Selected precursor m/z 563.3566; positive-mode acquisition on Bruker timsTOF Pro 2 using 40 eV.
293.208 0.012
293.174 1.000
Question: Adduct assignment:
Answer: [2M+Na]+
Question: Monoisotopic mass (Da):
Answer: 270.1844
Question: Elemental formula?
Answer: C16H22N4
